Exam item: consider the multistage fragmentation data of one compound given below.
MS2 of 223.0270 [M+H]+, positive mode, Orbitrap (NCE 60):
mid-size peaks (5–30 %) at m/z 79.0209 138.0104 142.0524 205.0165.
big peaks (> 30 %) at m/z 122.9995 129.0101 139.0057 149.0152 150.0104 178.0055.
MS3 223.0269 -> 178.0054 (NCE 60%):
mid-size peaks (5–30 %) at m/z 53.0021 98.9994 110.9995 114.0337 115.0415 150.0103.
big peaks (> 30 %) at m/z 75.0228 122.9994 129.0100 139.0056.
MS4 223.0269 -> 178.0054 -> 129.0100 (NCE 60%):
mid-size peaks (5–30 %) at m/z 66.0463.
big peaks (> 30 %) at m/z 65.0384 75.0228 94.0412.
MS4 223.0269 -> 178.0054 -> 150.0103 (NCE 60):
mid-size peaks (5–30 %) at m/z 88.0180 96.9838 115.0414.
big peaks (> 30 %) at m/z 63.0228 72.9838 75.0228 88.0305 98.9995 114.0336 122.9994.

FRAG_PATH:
C10H8ClN2O2+ -(CH3NO)-> C9H5ClNO+ -(CO)-> C8H5ClN+
Candidate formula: C10H7ClN2O2
Common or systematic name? 5-(3-chlorophenyl)-1H-pyrazole-4-carboxylic acid
Identify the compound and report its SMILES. O=C(O)c1cn[nH]c1-c1cccc(Cl)c1
